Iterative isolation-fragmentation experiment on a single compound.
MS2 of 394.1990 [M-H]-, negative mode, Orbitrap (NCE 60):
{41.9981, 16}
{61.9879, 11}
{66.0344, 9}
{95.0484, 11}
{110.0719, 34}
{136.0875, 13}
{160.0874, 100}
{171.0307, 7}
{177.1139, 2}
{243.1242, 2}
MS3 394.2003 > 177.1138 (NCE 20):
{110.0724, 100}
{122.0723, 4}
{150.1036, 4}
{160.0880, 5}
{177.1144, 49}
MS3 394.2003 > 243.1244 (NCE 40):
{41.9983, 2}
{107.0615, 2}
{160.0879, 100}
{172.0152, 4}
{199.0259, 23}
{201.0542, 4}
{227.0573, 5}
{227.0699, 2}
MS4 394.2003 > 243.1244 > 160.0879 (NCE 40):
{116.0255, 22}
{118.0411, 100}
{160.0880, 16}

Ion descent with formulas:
C20H24N7O2- -(C11H11N3O2)-> C9H13N4-
C20H24N7O2- -(C7H9N3O)-> C13H15N4O- -(C4H5NO)-> C9H10N3-
Q: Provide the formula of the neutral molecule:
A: C20H25N7O2
Q: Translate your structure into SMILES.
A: Cc1cc(N2CCCC(NC(=O)c3cnc4c(cnn4C(C)C)c3)C2=O)n(C)n1
